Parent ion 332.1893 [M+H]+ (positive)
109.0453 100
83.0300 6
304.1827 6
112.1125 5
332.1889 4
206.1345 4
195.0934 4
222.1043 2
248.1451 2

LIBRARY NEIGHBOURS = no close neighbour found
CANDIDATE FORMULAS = C16H29NO4S (+0.9 ppm), C17H22FN5O (+3.6 ppm), C13H27F2NO6 (+4.2 ppm), C12H25N7O2S (+9.0 ppm); 22 CHNOPSFCl formulas within 10 ppm
FORMULA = C17H22FN5O
PRECURSOR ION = C17H23FN5O+
FRAGMENTS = 206.1345 C13H17FN+, 112.1125 C7H14N+, 109.0453 C7H6F+
DIAGNOSTIC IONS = 109.0453 = fluorobenzyl
NAME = N-cyclohexyl-N-[(4-fluorophenyl)methyl]-2-(5-methyl-1H-1,2,3,4-tetrazol-1-yl)acetamide
SMILES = Cc1nnnn1CC(=O)N(Cc1ccc(F)cc1)C1CCCCC1
INSTRUMENT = Bruker timsTOF Pro 2
COLLISION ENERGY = 20/40/60 eV combined
CCS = 267.4
